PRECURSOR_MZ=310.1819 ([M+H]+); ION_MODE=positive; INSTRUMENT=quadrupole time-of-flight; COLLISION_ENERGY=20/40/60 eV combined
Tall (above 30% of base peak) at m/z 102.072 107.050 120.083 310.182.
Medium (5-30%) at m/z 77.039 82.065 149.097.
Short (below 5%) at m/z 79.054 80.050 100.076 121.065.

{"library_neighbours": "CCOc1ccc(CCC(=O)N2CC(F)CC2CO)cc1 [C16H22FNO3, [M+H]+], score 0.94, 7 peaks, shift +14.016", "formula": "C17H24FNO3", "fragments": "120.083 C5H11FNO+; 107.050 C7H7O+; 102.072 C5H9FN+", "rdbe": "6", "smiles": "C(=O)(CCc1ccc(OCCC)cc1)N1CC(F)CC1CO"}
